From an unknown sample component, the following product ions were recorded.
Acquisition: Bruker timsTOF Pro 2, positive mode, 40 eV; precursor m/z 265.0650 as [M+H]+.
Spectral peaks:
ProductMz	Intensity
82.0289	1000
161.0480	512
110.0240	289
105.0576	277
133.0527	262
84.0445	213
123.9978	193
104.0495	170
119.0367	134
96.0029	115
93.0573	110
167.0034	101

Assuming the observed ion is [M+H]+, M is 265.0650 - 1.0073 = 264.0577 Da.
Candidate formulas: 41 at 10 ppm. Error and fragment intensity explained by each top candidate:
C12H12N2O3S +3.3 ppm, 100%
C8H11F2N4O2P -4.0 ppm, 94%
C9H11ClF2N4O -4.6 ppm, 94%
C7H13ClN6OS +6.5 ppm, 97%
best_formula=C12H12N2O3S ppm_error=+3.3 rdbe=8
Which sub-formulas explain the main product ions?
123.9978 C6H4OS+, loss of C6H9N2O2
110.0240 C5H4NO2+, loss of C7H9NOS
104.0495 C7H6N+, loss of C5H7NO3S
84.0445 C4H6NO+, loss of C8H7NO2S
82.0289 C4H4NO+, loss of C8H9NO2S
Identified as N-(3-methanesulfinylphenyl)-3-methyl-1,2-oxazole-5-carboxamide (C12H12N2O3S); SMILES: Cc1cc(C(=O)Nc2cccc(S(C)=O)c2)on1
